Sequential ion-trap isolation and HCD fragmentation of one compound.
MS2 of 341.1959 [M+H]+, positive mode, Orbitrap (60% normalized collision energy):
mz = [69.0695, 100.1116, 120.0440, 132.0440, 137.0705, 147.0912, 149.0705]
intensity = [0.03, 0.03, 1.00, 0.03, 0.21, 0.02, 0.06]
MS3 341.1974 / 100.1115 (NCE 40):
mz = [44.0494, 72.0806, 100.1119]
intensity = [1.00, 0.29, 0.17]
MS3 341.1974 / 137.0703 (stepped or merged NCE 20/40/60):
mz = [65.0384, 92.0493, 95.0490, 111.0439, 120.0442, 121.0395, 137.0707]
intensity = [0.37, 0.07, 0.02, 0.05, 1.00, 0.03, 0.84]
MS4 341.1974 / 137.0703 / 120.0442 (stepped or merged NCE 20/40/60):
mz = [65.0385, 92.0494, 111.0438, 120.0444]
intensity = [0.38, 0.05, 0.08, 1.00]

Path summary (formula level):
C19H25N4O2+, minus C12H16N2O gives C7H9N2O+, minus H3N gives C7H6NO+
Question: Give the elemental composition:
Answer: C19H24N4O2
Question: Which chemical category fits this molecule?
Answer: Phenol ethers
Question: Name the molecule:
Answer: pentamidine
Question: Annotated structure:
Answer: N=C(N)c1ccc(OCCCCCOc2ccc(C(=N)N)cc2)cc1
